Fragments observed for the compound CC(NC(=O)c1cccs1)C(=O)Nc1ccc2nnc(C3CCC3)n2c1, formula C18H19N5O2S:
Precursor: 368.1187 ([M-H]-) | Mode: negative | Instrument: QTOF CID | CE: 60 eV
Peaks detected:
# Abundant [over 30%]
157.053; 159.068
# Less abundant [5 to 30%]
82.996; 213.078
# Low abundance [up to 5%]
78.023; 185.048; 187.099; 256.084
